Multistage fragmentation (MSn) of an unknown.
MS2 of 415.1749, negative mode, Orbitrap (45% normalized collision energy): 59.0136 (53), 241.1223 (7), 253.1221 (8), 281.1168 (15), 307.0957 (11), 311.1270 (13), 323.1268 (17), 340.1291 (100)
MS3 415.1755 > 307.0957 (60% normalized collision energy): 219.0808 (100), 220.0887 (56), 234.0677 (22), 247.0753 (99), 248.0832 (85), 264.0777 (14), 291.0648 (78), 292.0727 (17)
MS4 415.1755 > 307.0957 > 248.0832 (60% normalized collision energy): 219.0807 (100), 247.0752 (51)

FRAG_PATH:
C23H27O7- -(C4H12O3)-> C19H15O4- -(C2H3O2)-> C17H12O2-
1. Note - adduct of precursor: [M-H]-
2. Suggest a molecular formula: C23H28O7
3. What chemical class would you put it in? Lipids and lipid-like molecules / Steroids and steroid derivatives
4. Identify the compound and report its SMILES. COC(=O)C1(C)C(=O)C=CC2(C)c3c(O)cc(C(C)C)cc3C(O)C(OC(C)=O)C12
